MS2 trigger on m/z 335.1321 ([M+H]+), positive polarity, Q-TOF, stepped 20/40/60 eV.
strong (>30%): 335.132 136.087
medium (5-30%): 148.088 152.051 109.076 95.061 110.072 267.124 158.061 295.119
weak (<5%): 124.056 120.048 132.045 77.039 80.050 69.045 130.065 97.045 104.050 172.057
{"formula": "C16H16F2N4O2", "diagnostic_ions": "77.039 = phenyl", "rdbe": "10", "groups": "lactam, benzene ring, pyrimidine", "smiles": "Cc1nccc(NC2CCN(c3ccccc3OC(F)F)C2=O)n1", "name": "1-[2-(difluoromethoxy)phenyl]-3-[(2-methylpyrimidin-4-yl)amino]pyrrolidin-2-one"}
